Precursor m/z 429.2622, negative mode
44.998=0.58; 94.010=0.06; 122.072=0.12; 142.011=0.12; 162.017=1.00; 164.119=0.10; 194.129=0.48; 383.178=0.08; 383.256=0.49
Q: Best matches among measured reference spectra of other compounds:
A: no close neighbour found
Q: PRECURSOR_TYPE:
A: [M+HCOO]-
Q: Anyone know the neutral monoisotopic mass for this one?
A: 384.2638
Q: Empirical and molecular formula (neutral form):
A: C21H32N6O
Q: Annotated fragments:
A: 383.256 C21H31N6O-, 194.129 C10H16N3O-, 122.072 C6H8N3-
Q: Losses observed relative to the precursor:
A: CH2O2 (formic acid from the adduct) to 383.256
Q: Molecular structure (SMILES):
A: CCc1cc(N2CCCC(Nc3cc(COC)nc(C(C)(C)C)n3)C2)ncn1
Q: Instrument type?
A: Orbitrap ID-X, MSn scans merged into one pseudo-MS2
Q: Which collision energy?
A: stepped or merged NCE 15/20/40/60
